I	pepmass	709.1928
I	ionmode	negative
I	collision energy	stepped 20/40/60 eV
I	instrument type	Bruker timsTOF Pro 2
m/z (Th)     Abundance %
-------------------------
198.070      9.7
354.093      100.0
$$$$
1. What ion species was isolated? [2M-H]-
2. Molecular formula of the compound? C18H17N3O3S
3. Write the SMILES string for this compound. CS(=O)(=O)c1ccc(C(=O)Nc2cccc(Cn3ccnc3)c2)cc1
4. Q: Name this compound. N-{3-[(1H-imidazol-1-yl)methyl]phenyl}-4-methanesulfonylbenzamide
